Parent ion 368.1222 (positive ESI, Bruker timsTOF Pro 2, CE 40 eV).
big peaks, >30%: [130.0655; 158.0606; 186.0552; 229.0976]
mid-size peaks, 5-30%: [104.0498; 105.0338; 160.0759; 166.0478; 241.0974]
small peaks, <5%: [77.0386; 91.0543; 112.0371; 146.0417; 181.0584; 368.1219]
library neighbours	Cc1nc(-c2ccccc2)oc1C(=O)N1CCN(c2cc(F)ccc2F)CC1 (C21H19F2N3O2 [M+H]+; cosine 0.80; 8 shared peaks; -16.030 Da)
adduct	[M+H]+
neutral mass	367.1144
formula	C17H16F3N3O3
fragments	229.0976 C13H13N2O2+, 186.0552 C11H8NO2+, 160.0759 C10H10NO+, 158.0606 C10H8NO+, 130.0655 C9H8N+
smiles	Cc1nc(-c2ccccc2)oc1C(=O)NC1CCN(CC(F)(F)F)C1=O
name	4-methyl-N-[2-oxo-1-(2,2,2-trifluoroethyl)pyrrolidin-3-yl]-2-phenyl-1,3-oxazole-5-carboxamide
